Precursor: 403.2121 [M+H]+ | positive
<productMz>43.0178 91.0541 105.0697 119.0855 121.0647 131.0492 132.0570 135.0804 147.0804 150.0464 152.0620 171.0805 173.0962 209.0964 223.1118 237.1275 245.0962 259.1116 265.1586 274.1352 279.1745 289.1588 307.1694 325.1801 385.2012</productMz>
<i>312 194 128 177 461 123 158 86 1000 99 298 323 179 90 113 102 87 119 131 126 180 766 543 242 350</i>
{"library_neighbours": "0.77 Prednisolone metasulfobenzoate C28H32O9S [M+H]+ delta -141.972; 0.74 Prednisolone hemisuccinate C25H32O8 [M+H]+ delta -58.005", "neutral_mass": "402.2042", "candidate_formulas": "C23H30O6 (+1.5 ppm), C24H26N4O2 (-1.9 ppm), C17H23FN10O (+2.0 ppm), C9H24F6N10O (+2.4 ppm), C17H31N4O5P (+4.0 ppm); 50 CHNOPSFCl formulas within 5 ppm", "formula": "C23H30O6", "rdbe": "9", "class": "Steroids and steroid derivatives / Pregnane steroids", "np_class": "Terpenoids; Steroids", "smiles": "CC(=O)OCC(=O)C1(O)CCC2C3CCC4=CC(=O)C=CC4(C)C3C(O)CC21C", "name": "prednisolone acetate", "reported_from": "Rehmannia glutinosa", "instrument": "Orbitrap ID-X, MSn scans merged into one pseudo-MS2", "collision_energy": "merged NCE 15/20/40/60"}
